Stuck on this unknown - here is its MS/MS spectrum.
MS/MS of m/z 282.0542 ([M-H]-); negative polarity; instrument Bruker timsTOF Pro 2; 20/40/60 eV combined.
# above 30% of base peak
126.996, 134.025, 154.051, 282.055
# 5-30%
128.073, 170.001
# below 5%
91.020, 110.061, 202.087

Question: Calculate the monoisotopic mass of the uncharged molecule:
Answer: 283.0611
Question: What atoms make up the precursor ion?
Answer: C13H13ClNO4-
Question: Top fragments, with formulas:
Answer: 170.001 C7H5ClNO2-, 154.051 C7H8NO3-, 134.025 C7H4NO2-, 128.073 C6H10NO2-, 126.996 C6H4ClO-
Question: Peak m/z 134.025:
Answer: C7H4NO2-
Question: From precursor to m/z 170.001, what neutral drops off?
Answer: C6H8O2
Question: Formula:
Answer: C13H14ClNO4
Question: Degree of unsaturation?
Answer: 7
Question: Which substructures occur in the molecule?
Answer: carboxylic acid; amide; phenol; benzene ring; aryl chloride
Question: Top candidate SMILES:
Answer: O=C(NC1CCCC1C(=O)O)c1ccc(O)c(Cl)c1
